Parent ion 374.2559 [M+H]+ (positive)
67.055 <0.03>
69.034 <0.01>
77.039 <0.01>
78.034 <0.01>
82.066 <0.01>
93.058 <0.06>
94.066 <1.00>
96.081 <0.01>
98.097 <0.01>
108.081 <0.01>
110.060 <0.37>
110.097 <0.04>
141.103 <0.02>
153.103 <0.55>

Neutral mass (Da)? 373.2478. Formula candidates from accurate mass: C12H33ClFN9O (+1.5 ppm), C20H31N5O2 (+2.3 ppm), C17H35ClF3N3 (+3.9 ppm), C15H31F4N5O (+5.8 ppm); 20 CHNOPSFCl formulas within 10 ppm. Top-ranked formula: C20H31N5O2. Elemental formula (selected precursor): C20H32N5O2+. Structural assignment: Cc1nc(CN2CCC(CNC(=O)N(C)Cc3cccn3C)CC2)oc1C. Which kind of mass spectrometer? Bruker timsTOF Pro 2. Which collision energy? 60 eV. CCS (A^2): 193.0.
